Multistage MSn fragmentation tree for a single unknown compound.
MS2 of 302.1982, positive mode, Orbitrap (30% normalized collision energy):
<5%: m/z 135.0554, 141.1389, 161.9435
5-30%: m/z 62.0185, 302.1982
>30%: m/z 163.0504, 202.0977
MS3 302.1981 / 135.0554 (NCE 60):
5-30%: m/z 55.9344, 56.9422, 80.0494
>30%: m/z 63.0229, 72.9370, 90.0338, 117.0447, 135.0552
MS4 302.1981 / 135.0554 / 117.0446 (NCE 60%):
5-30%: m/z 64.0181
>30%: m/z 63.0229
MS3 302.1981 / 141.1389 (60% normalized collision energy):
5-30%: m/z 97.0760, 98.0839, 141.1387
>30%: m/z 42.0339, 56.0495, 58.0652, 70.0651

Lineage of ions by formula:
C16H24N5O+, minus C8H7N3O gives C8H17N2+
Question: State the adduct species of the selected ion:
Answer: [M+H]+
Question: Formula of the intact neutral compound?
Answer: C16H23N5O
Question: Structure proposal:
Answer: C(C)(CNC(=O)c1ccc2cc[nH]c2n1)N1CCN(C)CC1
